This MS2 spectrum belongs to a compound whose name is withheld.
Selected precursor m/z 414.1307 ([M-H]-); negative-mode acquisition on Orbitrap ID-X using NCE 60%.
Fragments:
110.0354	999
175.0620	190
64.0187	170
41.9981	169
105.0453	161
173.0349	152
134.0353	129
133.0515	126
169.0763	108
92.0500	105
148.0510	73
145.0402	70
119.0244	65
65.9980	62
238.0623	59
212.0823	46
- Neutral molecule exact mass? 415.1393
- Composition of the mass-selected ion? C21H16N7O3-
- Formula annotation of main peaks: 175.0620 C8H7N4O-, 169.0763 C11H9N2-, 145.0402 C8H5N2O-, 133.0515 C6H5N4-, 105.0453 C6H5N2-, 92.0500 C6H6N-, 64.0187 C4H2N-, 41.9981 CNO-
- Any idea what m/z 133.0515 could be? C6H5N4-
- Which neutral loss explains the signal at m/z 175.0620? C13H9N3O2
- What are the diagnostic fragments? 41.9981 = cyanate
- What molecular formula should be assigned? C21H17N7O3
- What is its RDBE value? 17
- Which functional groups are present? amide, benzene ring, pyridine, pyrazole
- What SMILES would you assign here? Cc1c(C(=O)Nc2cccc(C(=O)Nc3ccncc3)c2)cnn1-c1ccc(=O)[nH]n1
